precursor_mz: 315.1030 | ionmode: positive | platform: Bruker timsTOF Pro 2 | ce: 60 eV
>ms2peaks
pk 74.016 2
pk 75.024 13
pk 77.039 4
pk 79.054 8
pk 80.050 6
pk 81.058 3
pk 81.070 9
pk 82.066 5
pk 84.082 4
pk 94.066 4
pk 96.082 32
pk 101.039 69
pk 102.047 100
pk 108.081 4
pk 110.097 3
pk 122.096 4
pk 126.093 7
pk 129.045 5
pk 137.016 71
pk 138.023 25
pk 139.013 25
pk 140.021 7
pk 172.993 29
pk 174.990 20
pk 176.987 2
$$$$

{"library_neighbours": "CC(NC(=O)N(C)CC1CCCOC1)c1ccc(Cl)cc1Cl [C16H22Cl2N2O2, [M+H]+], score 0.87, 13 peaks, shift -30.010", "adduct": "[M+H]+", "formula": "C15H20Cl2N2O", "precursor_ion": "C15H21Cl2N2O+", "fragments": "172.993 C8H7Cl2+, 138.023 C8H7Cl+, 137.016 C8H6Cl+, 102.047 C8H6+, 101.039 C8H5+, 96.082 C6H10N+, 81.070 C6H9+, 75.024 C6H3+", "name": "2-{1-[2-(3,5-dichlorophenyl)ethyl]piperidin-3-yl}acetamide", "smiles": "NC(=O)CC1CCCN(CCc2cc(Cl)cc(Cl)c2)C1"}
